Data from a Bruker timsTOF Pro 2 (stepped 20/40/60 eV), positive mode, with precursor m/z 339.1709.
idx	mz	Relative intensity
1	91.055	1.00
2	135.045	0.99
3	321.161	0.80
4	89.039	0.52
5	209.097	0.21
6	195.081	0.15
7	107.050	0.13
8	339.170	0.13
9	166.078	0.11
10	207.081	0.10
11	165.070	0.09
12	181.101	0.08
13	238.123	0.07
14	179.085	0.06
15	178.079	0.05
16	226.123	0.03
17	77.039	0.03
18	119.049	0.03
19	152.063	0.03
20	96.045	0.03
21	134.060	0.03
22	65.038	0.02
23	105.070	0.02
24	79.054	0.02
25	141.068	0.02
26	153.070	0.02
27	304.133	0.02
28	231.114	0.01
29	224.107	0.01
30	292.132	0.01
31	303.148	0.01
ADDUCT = [M+H]+
NEUTRAL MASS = 338.1630
FRAGMENTS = 321.161 C20H21N2O2+; 135.045 C8H7O2+; 107.050 C7H7O+; 91.055 C7H7+; 89.039 C7H5+
NEUTRAL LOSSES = H2O (water) to 321.161
FORMULA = C20H22N2O3
RDBE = 11
GROUPS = amide; lactam; alcohol; benzene ring
SMILES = O=C(NCC1CC(=O)N(Cc2ccccc2)C1)c1cccc(CO)c1
NAME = N-[(1-benzyl-5-oxopyrrolidin-3-yl)methyl]-3-(hydroxymethyl)benzamide
